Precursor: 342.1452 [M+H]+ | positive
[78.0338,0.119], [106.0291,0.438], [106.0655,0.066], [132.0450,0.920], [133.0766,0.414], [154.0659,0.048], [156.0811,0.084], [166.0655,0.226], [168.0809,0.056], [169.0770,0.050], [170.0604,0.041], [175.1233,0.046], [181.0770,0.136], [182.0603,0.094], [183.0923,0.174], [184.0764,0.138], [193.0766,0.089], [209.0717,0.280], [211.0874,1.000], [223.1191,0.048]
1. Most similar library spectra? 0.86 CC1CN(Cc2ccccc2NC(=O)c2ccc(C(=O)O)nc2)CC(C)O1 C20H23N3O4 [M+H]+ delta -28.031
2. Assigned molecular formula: C18H19N3O4
3. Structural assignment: CCN(Cc1ccccc1NC(=O)c1ccc(C(=O)O)nc1)C(C)=O
4. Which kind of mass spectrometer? Bruker timsTOF Pro 2
5. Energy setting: 40 eV
6. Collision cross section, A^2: 183.5
